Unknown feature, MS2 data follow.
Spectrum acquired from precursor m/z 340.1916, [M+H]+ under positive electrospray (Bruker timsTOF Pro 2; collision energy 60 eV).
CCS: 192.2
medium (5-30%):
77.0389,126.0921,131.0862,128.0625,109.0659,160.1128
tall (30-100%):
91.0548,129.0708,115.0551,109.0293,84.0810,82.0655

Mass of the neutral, [M+H]+ basis: 340.1916 - 1.0073 = 339.1843 Da
There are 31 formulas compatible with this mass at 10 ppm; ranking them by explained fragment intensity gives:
C18H26FNO4 -0.8 ppm, 100%
C21H25NO3 +2.6 ppm, 100%
C16H26ClN5O +5.1 ppm, 100%
C15H26N5O2P +5.6 ppm, 100%
C14H22FN7O2 +7.1 ppm, 100%
Result: C21H25NO3 (+2.6 ppm, RDBE 10). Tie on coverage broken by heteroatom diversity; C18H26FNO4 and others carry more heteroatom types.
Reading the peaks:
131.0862 C10H11+, loss of C11H15NO3
129.0708 C10H9+, loss of C11H17NO3
126.0921 C7H12NO+, loss of C14H14O2
115.0551 C9H7+, loss of C12H19NO3
109.0293 C6H5O2+, loss of C15H21NO
91.0548 C7H7+, loss of C14H19NO3; benzyl/tropylium
84.0810 C5H10N+, loss of C16H16O3; tetrahydropyridinium (piperidine type)
82.0655 C5H8N+, loss of C16H18O3
77.0389 C6H5+, loss of C15H21NO3; phenyl
Substructure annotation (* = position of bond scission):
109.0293 *Oc1ccc(O*)cc1
91.0548 *Cc1ccccc1
84.0810 *C1CCN(*)CC1
82.0655 *C1CCN(*)CC1
With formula C21H25NO3, the structure that explains the spectrum is COc1ccc(OCC(=O)N2CCC(Cc3ccccc3)CC2)cc1.
